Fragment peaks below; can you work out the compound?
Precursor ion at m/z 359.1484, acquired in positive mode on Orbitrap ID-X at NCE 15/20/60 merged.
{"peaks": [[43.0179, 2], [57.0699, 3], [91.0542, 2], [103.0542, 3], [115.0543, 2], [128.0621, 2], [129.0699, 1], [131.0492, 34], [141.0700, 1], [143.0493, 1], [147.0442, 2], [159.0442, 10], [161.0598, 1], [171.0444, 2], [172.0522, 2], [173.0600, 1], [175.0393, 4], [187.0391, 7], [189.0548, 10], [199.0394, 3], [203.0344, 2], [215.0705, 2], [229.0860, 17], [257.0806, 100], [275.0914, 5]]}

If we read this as [M+H]+, the neutral should be 359.1484 - 1.0073 = 358.1411 Da.
Got 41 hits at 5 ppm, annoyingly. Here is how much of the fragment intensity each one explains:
C20H22O6 -1.4 ppm, 100%
C14H23N4O5P +1.4 ppm, 86%
C13H19FN6O5 +2.9 ppm, 93%
Given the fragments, C20H22O6 is the most plausible formula (-1.4 ppm; RDBE 10).
MS2 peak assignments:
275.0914 C15H15O5+, loss of C5H8O
257.0806 C15H13O4+, loss of C5H10O2
229.0860 C14H13O3+, loss of C6H10O3
189.0548 C11H9O3+, loss of C9H14O3
187.0391 C11H7O3+, loss of C9H16O3
159.0442 C10H7O2+, loss of C10H16O4
131.0492 C9H7O+, loss of C11H16O5
Putative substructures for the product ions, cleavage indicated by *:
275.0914 *OC1C(=C)COC1c1c(OC)ccc2ccc(=O)oc12
257.0806 *C1C(=C)COC1c1c(OC)ccc2ccc(=O)oc12
229.0860 *c1ccc2ccc(=O)oc2c1C1OCC(=C)C1*
189.0548 *C(*)c1c(OC)ccc2ccc(=O)oc12
Assigned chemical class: Phenylpropanoids and polyketides > Coumarins and derivatives
It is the C20H22O6 compound drawn as C=C1COC(c2c(OC)ccc3ccc(=O)oc23)C1OC(=O)CC(C)C.
Some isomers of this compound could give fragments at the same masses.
